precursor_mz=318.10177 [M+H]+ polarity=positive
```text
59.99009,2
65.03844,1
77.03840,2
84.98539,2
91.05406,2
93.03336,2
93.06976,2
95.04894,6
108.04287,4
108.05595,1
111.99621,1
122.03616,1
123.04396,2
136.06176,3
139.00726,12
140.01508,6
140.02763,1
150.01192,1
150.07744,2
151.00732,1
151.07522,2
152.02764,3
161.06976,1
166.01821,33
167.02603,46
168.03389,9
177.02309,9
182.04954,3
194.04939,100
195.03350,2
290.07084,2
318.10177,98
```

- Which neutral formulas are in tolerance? C14H15N5O2S (-0.5 ppm), C9H18F3N5S2 (-3.4 ppm), C9H15F4N5OS (+3.6 ppm), C11H22ClFNO4P (-4.4 ppm), C9H10F3N9O (-4.9 ppm); 29 CHNOPSFCl formulas within 5 ppm
- Best-fit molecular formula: C14H15N5O2S
- Formula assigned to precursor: C14H16N5O2S+
- Note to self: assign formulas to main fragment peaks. 194.04939 C7H8N5S+; 182.04954 C6H8N5S+; 177.02309 C7H5N4S+; 168.03389 C5H6N5S+; 167.02603 C5H5N5S+; 166.01821 C5H4N5S+; 95.04894 C6H7O+
- Which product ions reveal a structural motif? 136.06176 = protonated adenine
- Annotated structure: COc1ccccc1OCCSc1nc2ncnc(N)c2[nH]1
- MS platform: Orbitrap ID-X
- Collision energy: stepped or merged NCE 20/30/60
